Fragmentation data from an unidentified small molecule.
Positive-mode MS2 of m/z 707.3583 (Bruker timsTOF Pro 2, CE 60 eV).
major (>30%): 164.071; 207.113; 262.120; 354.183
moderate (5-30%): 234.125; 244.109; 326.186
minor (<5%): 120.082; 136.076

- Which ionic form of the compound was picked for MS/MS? [2M+H]+
- Which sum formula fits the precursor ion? C40H47N6O6+
- What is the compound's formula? C20H23N3O3
- RDBE: 11
- Functional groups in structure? amide; lactam; phenol; benzene ring; pyridine; piperazine
- Report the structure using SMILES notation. Cc1ccccc1C1C(=O)NCCN1C(=O)c1cc(O)nc(C(C)C)c1
